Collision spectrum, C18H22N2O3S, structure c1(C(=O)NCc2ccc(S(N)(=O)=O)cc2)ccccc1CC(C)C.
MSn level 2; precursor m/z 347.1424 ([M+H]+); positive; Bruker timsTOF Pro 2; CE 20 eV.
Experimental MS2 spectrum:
91.054(0.07) (C7H7+)
106.065(0.03) (C7H8N+)
131.085(0.03) (C10H11+)
143.086(0.04) (C11H11+)
159.082(0.05) (C11H11O+)
161.097(0.13) (C11H13O+)
170.028(0.05) (C7H8NO2S+)
176.108(0.04) (C11H14NO+)
266.154(0.81) (C18H20NO+)
282.149(0.62)
330.115(0.07) (C18H20NO3S+)
347.142(1.00) (C18H23N2O3S+)
